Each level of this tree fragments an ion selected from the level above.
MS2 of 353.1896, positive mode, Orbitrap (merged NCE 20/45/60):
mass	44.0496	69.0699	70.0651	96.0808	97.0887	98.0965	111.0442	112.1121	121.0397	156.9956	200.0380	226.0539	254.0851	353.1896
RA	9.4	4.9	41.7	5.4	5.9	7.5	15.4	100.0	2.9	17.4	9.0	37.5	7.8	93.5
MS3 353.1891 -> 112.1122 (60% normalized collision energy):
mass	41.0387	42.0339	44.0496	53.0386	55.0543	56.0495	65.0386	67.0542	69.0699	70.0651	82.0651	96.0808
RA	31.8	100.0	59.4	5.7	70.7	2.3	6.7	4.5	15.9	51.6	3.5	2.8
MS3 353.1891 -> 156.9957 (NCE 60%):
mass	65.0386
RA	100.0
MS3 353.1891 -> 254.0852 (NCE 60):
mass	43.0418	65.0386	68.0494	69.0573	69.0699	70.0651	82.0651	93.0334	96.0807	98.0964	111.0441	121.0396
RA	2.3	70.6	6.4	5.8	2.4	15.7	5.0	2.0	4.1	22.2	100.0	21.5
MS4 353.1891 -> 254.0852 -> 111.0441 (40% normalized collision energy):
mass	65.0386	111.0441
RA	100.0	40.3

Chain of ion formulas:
C18H29N2O3S+ -(C11H15NO3S)-> C7H14N+
C18H29N2O3S+ -(C12H24N2)-> C6H5O3S+
C18H29N2O3S+ -(C6H13N)-> C12H16NO3S+
ADDUCT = [M+H]+
FORMULA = C18H28N2O3S
SMILES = CC1CCN(CCC2CCCN2S(=O)(=O)c2cccc(O)c2)CC1
